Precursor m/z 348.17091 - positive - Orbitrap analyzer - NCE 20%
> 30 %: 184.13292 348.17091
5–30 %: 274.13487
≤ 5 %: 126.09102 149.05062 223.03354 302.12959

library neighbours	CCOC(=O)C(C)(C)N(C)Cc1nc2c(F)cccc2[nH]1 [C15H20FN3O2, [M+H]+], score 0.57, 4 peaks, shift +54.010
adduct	[M+H]+
candidate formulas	C21H21N3O2 (+0.7 ppm), C18H22FN3O3 (-2.6 ppm), C11H27F2N5OS2 (+3.2 ppm), C11H27FN3O6P (+4.3 ppm), C16H21F4N3O (+4.5 ppm); 25 CHNOPSFCl formulas within 5 ppm
formula	C18H22FN3O3
smiles	c1(CC2CCCN(C(=O)COCC)C2)nc(-c2ccccc2F)no1
